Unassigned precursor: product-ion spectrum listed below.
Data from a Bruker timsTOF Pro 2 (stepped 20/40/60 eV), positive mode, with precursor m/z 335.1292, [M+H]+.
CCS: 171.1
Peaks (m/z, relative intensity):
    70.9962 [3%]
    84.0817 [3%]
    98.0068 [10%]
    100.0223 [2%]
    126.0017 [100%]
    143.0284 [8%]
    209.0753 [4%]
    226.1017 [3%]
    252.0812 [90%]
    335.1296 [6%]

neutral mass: 334.1212
precursor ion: C14H19N6O2S+
fragments: 252.0812 C11H14N3O2S+, 209.0753 C10H13N2OS+, 143.0284 C5H7N2OS+, 126.0017 C5H4NOS+, 98.0068 C4H4NS+
diagnostic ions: 84.0817 = tetrahydropyridinium (piperidine type)
formula: C14H18N6O2S
rdbe: 9
groups: amide, urea, piperidine, pyrazole, thiazole
name: 4-(4-methyl-1,3-thiazole-5-amido)-N-(1H-pyrazol-4-yl)piperidine-1-carboxamide
smiles: Cc1ncsc1C(=O)NC1CCN(C(=O)Nc2cn[nH]c2)CC1
